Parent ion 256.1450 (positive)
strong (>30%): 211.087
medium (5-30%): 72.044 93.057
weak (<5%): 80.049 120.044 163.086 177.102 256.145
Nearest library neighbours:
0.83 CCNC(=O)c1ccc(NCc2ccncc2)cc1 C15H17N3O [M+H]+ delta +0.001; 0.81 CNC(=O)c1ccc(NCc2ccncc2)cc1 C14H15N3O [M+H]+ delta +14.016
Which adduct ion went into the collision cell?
[M+H]+
Formula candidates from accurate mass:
C7H19ClFN7 (+1.1 ppm), C15H17N3O (+2.2 ppm), C13H22NO2P (-4.3 ppm), C7H21N5O3S (+4.8 ppm), C14H22ClNO (-5.0 ppm); 6 CHNOPSFCl formulas within 5 ppm
What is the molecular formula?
C15H17N3O
What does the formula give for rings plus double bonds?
9
Functional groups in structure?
amide, aniline nitrogen, benzene ring, pyridine
Enter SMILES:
CN(C)C(=O)c1ccc(NCc2ccncc2)cc1
Which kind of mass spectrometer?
Orbitrap ID-X
Which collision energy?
30% (normalized)
